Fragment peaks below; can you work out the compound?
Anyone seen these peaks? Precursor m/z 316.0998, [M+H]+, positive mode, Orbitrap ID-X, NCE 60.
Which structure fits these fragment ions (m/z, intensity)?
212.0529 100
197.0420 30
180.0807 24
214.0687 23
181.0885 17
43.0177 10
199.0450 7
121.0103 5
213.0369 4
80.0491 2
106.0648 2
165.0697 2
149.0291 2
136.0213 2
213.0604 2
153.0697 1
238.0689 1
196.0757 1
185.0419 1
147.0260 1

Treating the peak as [M+H]+ leaves a neutral of 316.0998 - 1.0073 = 315.0925 Da.
Only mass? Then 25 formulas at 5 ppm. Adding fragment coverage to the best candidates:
C17H17NO3S -1.2 ppm, 99%
C8H19FN5O3PS -1.6 ppm, 85%
C11H18N5O2PS +2.0 ppm, 90%
C10H14FN7O2S +3.7 ppm, 100%
Coverage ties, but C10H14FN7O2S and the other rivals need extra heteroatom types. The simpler C17H17NO3S is right (-1.2 ppm; RDBE 10).
Formulas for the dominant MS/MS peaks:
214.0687 C13H12NS+, loss of C4H6O3
213.0369 C13H9OS+, loss of C4H9NO2
212.0529 C13H10NS+, loss of C4H8O3
199.0450 C12H9NS+, loss of C5H9O3
197.0420 C13H9S+, loss of C4H9NO3
121.0103 C7H5S+, loss of C10H13NO3
43.0177 C2H3O+, loss of C15H15NO2S
Explained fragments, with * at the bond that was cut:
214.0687 *Cc1ccccc1Sc1ccc(N*)cc1
213.0369 *OCc1ccccc1Sc1ccc(*)cc1
212.0529 *Cc1ccccc1Sc1ccc(N*)cc1
199.0450 *Nc1ccc(Sc2ccccc2*)cc1
Pretty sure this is CC(=O)Nc1ccc(Sc2ccccc2COC(C)=O)cc1 - formula checks out as C17H17NO3S.
